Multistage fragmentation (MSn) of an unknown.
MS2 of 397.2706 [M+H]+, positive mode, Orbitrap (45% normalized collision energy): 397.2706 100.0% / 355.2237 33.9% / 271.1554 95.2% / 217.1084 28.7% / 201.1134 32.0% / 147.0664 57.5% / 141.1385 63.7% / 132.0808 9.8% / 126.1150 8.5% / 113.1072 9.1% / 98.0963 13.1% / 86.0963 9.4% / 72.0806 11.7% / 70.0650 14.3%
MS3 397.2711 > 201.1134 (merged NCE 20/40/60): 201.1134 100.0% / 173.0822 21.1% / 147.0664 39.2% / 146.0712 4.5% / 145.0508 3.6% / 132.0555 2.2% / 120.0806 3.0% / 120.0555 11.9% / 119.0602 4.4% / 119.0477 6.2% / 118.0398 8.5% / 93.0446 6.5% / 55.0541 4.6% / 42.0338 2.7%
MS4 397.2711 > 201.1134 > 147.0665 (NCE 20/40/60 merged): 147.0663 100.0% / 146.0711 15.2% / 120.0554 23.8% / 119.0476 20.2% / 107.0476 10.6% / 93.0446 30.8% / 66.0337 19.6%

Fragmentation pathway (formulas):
C22H33N6O+ -(C11H20N2O)-> C11H13N4+ -(C4H6)-> C7H7N4+
FORMULA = C22H32N6O
SMILES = CC(C)N1CCN(CC#CCOC2CCN(c3ccc4nccn4n3)CC2)CC1
